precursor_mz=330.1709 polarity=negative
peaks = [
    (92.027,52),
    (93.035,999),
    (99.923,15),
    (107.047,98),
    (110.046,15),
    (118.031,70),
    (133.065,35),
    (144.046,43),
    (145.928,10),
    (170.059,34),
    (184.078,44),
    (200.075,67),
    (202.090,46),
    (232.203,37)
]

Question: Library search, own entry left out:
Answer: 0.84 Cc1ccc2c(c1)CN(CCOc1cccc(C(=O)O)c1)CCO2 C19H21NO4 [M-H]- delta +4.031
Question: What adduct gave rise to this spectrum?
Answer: [M-H]-
Question: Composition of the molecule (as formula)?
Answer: C19H25NO4
Question: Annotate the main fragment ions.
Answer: 200.075 C12H10NO2-, 118.031 C7H4NO-, 93.035 C6H5O-
Question: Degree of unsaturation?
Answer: 8
Question: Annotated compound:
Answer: 3-{1-[2-(cyclopropylmethoxy)benzoyl]piperidin-3-yl}propanoic acid
Question: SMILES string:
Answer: O=C(O)CCC1CCCN(C(=O)c2ccccc2OCC2CC2)C1
Question: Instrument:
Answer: Bruker timsTOF Pro 2
Question: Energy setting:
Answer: 60 eV
Question: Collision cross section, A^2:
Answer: 187.5
